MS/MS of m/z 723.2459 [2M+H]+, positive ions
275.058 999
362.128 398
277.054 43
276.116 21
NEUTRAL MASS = 361.1193
FORMULA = C18H20ClN3O3
GROUPS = amide; aniline nitrogen; benzene ring; pyridine; morpholine; aryl chloride
SMILES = Cn1ccc(CNc2ccc(C(=O)N3CCOCC3)c(Cl)c2)cc1=O
INSTRUMENT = Bruker timsTOF Pro 2
COLLISION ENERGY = 40 eV
CCS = 255.1
